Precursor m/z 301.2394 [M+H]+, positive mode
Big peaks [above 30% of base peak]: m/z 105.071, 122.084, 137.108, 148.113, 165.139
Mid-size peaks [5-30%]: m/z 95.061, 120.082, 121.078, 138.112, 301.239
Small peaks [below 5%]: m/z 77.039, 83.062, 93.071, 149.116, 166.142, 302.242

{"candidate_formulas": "C18H28N4 (+2.4 ppm), C17H33ClN2 (-3.7 ppm), C8H26F2N10 (+3.8 ppm); 6 CHNOPSFCl formulas within 10 ppm", "formula": "C18H28N4", "fragments": "165.139 C10H17N2+, 148.113 C10H14N+, 137.108 C8H13N2+, 122.084 C7H10N2+, 121.078 C7H9N2+, 120.082 C8H10N+, 105.071 C8H9+, 95.061 C5H7N2+", "rdbe": "7", "smiles": "CN(C)Cc1ccccc1CNCc1c[nH]nc1C(C)(C)C", "instrument": "Bruker timsTOF Pro 2", "collision_energy": "stepped 20/40/60 eV", "ccs": "174.6"}
